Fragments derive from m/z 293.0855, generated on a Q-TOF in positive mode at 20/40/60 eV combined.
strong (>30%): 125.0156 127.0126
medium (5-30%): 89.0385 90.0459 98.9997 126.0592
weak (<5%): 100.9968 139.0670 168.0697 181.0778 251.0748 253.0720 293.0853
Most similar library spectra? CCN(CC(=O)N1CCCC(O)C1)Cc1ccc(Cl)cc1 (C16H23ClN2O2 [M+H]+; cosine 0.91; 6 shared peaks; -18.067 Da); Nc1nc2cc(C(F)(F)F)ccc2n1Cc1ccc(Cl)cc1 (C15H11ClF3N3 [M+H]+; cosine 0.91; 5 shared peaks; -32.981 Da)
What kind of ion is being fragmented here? [M+H]+
Formulas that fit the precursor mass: C15H14ClFN2O (+1.2 ppm), C11H16O9 (-4.1 ppm), C7H12F4N4O4 (-4.3 ppm), C13H18F2OS2 (+5.2 ppm), C15H17ClN2S (-6.4 ppm); 46 CHNOPSFCl formulas within 10 ppm
Which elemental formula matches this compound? C15H14ClFN2O
Which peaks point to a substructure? 125.0156 = chlorobenzyl
Substructure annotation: amide; aniline nitrogen; benzene ring; aryl fluoride; aryl chloride
Structure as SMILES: CC(=O)Nc1cc(NCc2ccccc2Cl)ccc1F
